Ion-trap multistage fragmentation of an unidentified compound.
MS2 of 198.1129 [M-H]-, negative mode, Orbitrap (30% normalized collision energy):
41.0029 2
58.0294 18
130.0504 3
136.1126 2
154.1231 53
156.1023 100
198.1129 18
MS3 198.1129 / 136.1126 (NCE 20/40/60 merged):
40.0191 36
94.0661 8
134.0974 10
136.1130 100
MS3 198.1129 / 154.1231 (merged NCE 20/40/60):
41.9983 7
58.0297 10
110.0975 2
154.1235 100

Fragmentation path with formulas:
C10H16NO3-, minus CH2O3 gives C9H14N-
C10H16NO3-, minus CO2 gives C9H16NO-
FORMULA	C10H17NO3
CLASS	Organic acids and derivatives > Carboxylic acids and derivatives
SMILES	CC(=O)NC1(C(=O)O)CCC(C)CC1
